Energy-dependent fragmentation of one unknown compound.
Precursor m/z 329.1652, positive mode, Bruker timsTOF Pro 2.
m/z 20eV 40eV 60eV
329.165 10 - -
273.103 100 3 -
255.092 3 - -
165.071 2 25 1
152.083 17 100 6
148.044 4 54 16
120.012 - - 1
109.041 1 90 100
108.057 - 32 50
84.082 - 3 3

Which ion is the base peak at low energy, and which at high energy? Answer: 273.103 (C10H17N4O3S+) and 109.041 (C5H5N2O+), respectively.
ADDUCT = [M+H]+
FORMULA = C14H24N4O3S
SMILES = Cc1cc(C(=O)NCCN2CCCS2(=O)=O)nn1C(C)(C)C
